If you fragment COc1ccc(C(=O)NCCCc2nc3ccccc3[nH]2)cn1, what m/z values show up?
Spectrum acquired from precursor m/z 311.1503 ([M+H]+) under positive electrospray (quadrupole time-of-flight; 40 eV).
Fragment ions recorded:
above 30% of base peak: [136.040]
5-30%: [95.013 / 108.045 / 159.093]
below 5%: [80.050]
Collision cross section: 178.5
